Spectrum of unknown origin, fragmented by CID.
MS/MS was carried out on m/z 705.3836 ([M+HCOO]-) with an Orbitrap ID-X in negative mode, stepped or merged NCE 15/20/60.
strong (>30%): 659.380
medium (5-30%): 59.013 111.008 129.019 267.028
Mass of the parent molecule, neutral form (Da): 660.3873
Fragment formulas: 659.380 C37H55O10-, 129.019 C5H5O4-, 59.013 C2H3O2-
Which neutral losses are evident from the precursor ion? CH2O2 (formic acid from the adduct) to 659.380
Fingerprint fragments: 59.013 = acetate or sugar cross-ring ion
Determine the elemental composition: C37H56O10
What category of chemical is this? Prenol lipids
Which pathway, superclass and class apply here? Terpenoids / Triterpenoids / Oleanane triterpenoids
Identify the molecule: gypsogenin-3-O-glucuronide
Canonical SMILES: COC(=O)C1OC(OC2CCC3(C)C(CCC4(C)C3CC=C3C5CC(C)(C)CCC5(C(=O)O)CCC34C)C2(C)C=O)C(O)C(O)C1O
